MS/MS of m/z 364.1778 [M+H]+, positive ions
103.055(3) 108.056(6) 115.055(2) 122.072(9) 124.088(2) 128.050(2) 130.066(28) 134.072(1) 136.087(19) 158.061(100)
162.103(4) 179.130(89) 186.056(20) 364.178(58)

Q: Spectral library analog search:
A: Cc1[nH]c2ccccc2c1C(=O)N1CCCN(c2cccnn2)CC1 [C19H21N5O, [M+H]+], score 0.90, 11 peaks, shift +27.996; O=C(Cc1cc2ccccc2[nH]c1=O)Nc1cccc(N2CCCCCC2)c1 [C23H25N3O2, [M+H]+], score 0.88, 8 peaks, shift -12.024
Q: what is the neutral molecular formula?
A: C20H21N5O2
Q: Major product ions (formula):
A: 186.056 C11H8NO2+, 179.130 C9H15N4+, 158.061 C10H8NO+, 136.087 C7H10N3+, 130.066 C9H8N+
Q: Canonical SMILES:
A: O=C(Cc1cc2ccccc2[nH]c1=O)N1CCCN(c2cccnn2)CC1
Q: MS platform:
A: Bruker timsTOF Pro 2
Q: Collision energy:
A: stepped 20/40/60 eV
Q: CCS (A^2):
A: 179.0
